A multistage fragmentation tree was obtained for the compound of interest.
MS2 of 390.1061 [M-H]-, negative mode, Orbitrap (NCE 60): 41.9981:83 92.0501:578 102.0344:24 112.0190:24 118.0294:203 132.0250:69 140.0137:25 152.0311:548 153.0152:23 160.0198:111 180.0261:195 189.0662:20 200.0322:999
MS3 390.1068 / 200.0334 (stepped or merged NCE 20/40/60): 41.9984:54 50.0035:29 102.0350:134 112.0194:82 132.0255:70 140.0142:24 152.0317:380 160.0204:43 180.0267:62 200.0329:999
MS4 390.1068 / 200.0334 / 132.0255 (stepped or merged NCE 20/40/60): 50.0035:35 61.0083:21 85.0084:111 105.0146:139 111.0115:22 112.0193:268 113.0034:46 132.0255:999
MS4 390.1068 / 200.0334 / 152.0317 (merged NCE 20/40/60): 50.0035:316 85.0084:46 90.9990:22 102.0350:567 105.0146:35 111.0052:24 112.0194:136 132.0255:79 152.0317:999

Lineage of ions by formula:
C19H15F3N3O3-, minus C10H10N2O2 gives C9H5F3NO-, minus CHFO gives C8H4F2N-
Question: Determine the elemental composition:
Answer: C19H16F3N3O3
Question: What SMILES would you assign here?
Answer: CCNC(=O)c1ccc(NC(=O)c2cc3c(C(F)(F)F)cc(C)nc3o2)cc1
